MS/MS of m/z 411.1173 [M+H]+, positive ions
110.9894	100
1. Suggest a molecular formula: C22H19FN2O3S
2. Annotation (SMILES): O=C(COc1ccccc1F)Nc1ccc2c(c1)CN(C(=O)c1cccs1)CC2
3. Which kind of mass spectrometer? Orbitrap ID-X
4. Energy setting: 60% (normalized)
